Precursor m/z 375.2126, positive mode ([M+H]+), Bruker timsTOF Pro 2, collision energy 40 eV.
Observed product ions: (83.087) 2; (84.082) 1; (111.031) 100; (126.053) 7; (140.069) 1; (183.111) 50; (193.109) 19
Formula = C16H25F3N6O
Smiles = CC1CN(C(=O)Nc2ncn(C3CCCCC3)n2)CCN1CC(F)(F)F
